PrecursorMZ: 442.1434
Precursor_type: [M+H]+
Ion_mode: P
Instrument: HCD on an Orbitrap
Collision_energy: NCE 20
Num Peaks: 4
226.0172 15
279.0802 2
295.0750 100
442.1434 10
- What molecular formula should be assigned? C22H23N3O5S
- Ion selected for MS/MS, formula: C22H24N3O5S+
- What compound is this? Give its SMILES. Cc1cc2c(cc1S(=O)(=O)N1CCCC1C(=O)N1CCc3ccccc31)OCC(=O)N2
- What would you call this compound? 7-{[2-(2,3-DIHYDRO-1H-INDOLE-1-CARBONYL)PYRROLIDIN-1-YL]SULFONYL}-6-METHYL-3,4-DIHYDRO-2H-1,4-BENZOXAZIN-3-ONE
